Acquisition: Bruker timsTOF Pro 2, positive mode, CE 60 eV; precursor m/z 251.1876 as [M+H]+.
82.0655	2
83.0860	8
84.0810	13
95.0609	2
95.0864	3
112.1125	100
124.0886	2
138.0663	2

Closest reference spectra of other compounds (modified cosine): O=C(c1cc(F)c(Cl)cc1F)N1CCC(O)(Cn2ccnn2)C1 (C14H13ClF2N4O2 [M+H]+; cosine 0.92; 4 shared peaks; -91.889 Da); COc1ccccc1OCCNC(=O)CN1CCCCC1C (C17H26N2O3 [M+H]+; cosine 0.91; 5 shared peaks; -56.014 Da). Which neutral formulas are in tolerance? C11H27N2O2P (-2.8 ppm), C12H27ClN2O (-3.5 ppm), C13H22N4O (+3.8 ppm), C10H26N4OS (-9.6 ppm); 6 CHNOPSFCl formulas within 10 ppm. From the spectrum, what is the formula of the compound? C13H22N4O. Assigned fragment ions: 112.1125 C7H14N+; 84.0810 C5H10N+; 83.0860 C6H11+. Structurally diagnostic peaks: 84.0810 = tetrahydropyridinium (piperidine type). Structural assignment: Cc1cc(NC(=O)CN2CCCCC2C)n(C)n1.
